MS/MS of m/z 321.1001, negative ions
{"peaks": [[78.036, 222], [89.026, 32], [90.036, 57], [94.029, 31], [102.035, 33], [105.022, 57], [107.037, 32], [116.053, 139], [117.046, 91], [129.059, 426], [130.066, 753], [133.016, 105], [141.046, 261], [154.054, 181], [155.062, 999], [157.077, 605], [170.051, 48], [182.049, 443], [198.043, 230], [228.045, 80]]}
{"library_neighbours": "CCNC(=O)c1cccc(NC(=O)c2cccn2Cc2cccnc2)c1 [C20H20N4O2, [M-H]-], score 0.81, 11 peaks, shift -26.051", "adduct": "[M-H]-", "formula": "C17H14N4O3", "rdbe": "13", "smiles": "O=C(Nc1cccc([N+](=O)[O-])c1)c1cccn1Cc1cccnc1", "instrument": "Bruker timsTOF Pro 2", "collision_energy": "60 eV", "ccs": "176.6"}
